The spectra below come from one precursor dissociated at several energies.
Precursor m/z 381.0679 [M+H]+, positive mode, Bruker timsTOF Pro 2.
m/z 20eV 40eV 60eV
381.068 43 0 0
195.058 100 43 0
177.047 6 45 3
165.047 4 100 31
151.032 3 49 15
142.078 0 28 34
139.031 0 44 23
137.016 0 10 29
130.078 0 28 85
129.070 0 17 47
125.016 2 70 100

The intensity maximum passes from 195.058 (C11H12ClO+) at low energy to 125.016 (C7H6Cl+) at high energy.
FRAGMENTS	195.058 C11H12ClO+; 177.047 C9H9N2S+; 165.047 C10H10Cl+; 151.032 C9H8Cl+; 142.078 C11H10+; 139.031 C8H8Cl+; 137.016 C8H6Cl+; 130.078 C10H10+
FORMULA	C17H17ClN2O4S
SMILES	O=C(O)c1csc(CNC(=O)C2(c3cccc(Cl)c3)CCOCC2)n1
